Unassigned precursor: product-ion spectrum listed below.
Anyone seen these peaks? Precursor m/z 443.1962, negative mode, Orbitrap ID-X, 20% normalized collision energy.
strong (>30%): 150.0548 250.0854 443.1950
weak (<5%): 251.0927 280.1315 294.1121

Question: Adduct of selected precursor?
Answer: [M-H]-
Question: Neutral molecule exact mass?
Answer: 444.2049
Question: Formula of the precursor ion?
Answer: C27H27N2O4-
Question: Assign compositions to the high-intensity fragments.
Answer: 251.0927 C16H13NO2-; 250.0854 C16H12NO2-; 150.0548 C8H8NO2-
Question: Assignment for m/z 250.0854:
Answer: C16H12NO2-
Question: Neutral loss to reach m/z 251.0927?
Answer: C11H14NO2
Question: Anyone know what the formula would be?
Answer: C27H28N2O4
Question: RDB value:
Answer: 15
Question: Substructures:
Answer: amide; methoxy; benzene ring; indole
Question: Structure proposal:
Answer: CCOc1ccc(C(CNC(=O)c2ccc(OC)cc2)c2c[nH]c3ccccc23)cc1OC
